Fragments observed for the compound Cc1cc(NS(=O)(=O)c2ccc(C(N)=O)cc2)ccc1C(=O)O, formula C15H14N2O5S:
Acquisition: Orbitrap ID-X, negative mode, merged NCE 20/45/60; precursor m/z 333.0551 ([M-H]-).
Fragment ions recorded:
m/z,intensity,ion
333.054,100,C15H13N2O5S-
225.103,51,
182.097,42,
106.066,18,C7H8N-
207.092,17,
105.058,12,C7H7N-
289.065,11,C14H13N2O3S-
180.081,6,
246.059,6,C13H12NO2S-
93.034,6,C6H5O-
41.998,5,CNO-
136.040,3,C7H6NO2-
205.076,3,
